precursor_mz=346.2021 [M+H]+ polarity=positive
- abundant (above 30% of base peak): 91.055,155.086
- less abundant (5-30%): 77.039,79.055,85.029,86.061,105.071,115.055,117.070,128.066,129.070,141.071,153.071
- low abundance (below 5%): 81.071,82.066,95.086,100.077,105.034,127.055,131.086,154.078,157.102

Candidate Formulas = C17H28FNO5 (-0.9 ppm), C20H27NO4 (+2.4 ppm), C18H29F2NOS (+3.0 ppm); 27 CHNOPSFCl formulas within 10 ppm
Formula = C20H27NO4
Diagnostic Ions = 91.055 = benzyl/tropylium, 77.039 = phenyl
Smiles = O=C(O)CC1CN(C(=O)CC2CCC(c3ccccc3)CC2)CCO1
Instrument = Bruker timsTOF Pro 2
Collision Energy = 60 eV
Ccs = 189.3
